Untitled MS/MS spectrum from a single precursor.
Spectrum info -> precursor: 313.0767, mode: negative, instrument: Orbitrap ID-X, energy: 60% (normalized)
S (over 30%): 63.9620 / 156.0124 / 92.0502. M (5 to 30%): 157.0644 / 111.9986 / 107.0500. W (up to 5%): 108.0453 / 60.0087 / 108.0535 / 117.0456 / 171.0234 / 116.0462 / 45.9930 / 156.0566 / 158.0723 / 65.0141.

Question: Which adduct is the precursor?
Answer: [M-H]-
Question: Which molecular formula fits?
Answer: C15H14N4O2S
Question: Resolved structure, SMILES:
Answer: Nc1ccc(S(=O)(=O)Nc2ccnn2-c2ccccc2)cc1
Question: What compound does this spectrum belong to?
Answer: sulfaphenazole
